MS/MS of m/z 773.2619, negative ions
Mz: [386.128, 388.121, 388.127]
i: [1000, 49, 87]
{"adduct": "[2M-H]-", "formula": "C20H22ClN3O3", "fragments": "386.128 C20H21ClN3O3-", "instrument": "Bruker timsTOF Pro 2", "collision_energy": "40 eV", "ccs": "274.1"}
